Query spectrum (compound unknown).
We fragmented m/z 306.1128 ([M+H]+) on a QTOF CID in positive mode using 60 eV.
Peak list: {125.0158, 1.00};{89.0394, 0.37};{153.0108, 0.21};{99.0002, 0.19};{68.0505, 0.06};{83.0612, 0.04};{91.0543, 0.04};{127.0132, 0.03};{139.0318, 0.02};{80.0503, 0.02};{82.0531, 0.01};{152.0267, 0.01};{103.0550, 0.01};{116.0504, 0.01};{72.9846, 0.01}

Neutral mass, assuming [M+H]+: 306.1128 - 1.0073 = 305.1055 Da.
A 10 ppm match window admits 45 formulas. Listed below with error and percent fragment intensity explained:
C11H17ClFN5O2 +0.1 ppm, 100%
C10H17FN5O3P +0.7 ppm, 100%
C14H16ClN5O +3.9 ppm, 99%
C13H16N5O2P +4.5 ppm, 100%
C9H16FN7O2S -4.9 ppm, 100%
Spectrum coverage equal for C14H16ClN5O and C13H16N5O2P. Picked C14H16ClN5O, +3.9 ppm, RDBE 9.
Here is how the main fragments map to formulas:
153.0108 C8H6ClO+, loss of C6H11N5
125.0158 C7H6Cl+, loss of C7H11N5O; chlorobenzyl
91.0543 C7H7+, loss of C7H10ClN5O
89.0394 C7H5+, loss of C7H12ClN5O
83.0612 C4H7N2+, loss of C10H10ClN3O
68.0505 C4H6N+, loss of C10H11ClN4O
Here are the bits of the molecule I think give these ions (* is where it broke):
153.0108 *C(=O)c1cccc(C)c1Cl
125.0158 *c1cccc(C)c1Cl
91.0543 *c1cccc(C)c1*
89.0394 *c1cccc(C)c1*
Compound: Cc1cccc(C(=O)NC2CNCC2n2ccnn2)c1Cl; Formula: C14H16ClN5O
